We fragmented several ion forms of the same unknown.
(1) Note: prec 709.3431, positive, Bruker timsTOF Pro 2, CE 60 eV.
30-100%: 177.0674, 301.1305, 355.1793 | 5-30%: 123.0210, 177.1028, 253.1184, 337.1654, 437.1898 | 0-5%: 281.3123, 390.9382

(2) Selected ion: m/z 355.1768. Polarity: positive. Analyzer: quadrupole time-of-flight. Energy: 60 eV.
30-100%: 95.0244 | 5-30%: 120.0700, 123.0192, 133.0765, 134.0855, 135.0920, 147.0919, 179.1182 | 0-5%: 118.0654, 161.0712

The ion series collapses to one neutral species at 354.1679 from 709.3431 as [2M+H]+; 354.1695 from 355.1768 as [M+H]+.
What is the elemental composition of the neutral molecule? C19H22N4O3. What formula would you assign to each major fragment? from the [2M+H]+ precursor, 337.1654 C19H21N4O2+; 301.1305 C15H17N4O3+; 177.1028 C10H13N2O+; 177.0674 C9H9N2O2+. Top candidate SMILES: O=C(Nc1cccc(N2CCOCC2)c1)c1cnc(OCC2CC2)cn1. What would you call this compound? 5-(cyclopropylmethoxy)-N-[3-(morpholin-4-yl)phenyl]pyrazine-2-carboxamide.
